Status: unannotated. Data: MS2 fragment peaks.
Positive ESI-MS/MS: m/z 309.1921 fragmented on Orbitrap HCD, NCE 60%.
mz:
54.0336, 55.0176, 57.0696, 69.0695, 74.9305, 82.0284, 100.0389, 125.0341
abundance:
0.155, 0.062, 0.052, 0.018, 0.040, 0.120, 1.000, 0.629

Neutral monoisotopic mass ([M+H]+): 309.1921 - 1.0073 = 308.1848 Da
7 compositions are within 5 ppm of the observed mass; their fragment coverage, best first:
C15H24N4O3 -0.1 ppm, 98%
C9H25N8O2P +3.3 ppm, 68%
C12H25FN4O4 -3.8 ppm, 62%
C10H25ClN8O +2.7 ppm, 44%
Fragment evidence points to C15H24N4O3; deviation -0.1 ppm, 6 rings plus double bonds.
Top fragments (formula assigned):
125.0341 C5H5N2O2+, loss of C10H20N2O
82.0284 C4H4NO+, loss of C11H21N3O2
57.0696 C4H9+, loss of C11H16N4O3; butyl cation
55.0176 C3H3O+, loss of C12H22N4O2
54.0336 C3H4N+, loss of C12H21N3O3
Solution: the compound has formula C15H24N4O3 and SMILES CC(C)(C)n1cc(CNC(=O)NCC2CCC2)c(=O)[nH]c1=O.
